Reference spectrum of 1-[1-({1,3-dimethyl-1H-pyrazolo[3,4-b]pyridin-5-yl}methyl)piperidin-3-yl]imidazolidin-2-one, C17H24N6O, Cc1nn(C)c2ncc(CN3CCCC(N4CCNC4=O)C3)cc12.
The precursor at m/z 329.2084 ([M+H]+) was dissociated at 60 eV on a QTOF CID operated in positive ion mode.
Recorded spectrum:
[77.039,31]  [79.054,25]  [92.050,49]  [95.061,35]  [104.050,22]  [106.065,41]  [116.050,25]  [118.053,71]  [119.061,38]  [131.061,69]  [132.069,95]  [144.056,41]  [145.064,84]  [159.079,101]  [160.088,1000]
